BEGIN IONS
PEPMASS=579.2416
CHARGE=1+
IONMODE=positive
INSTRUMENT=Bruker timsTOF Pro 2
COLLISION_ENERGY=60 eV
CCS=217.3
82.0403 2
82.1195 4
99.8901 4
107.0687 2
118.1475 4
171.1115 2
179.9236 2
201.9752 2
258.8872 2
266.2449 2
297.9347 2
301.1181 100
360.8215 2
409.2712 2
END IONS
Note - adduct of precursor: [2M+Na]+. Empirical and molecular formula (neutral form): C14H18N2O4. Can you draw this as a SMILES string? CC1OCCN(Cc2cccc3c2OCO3)C1C(N)=O.
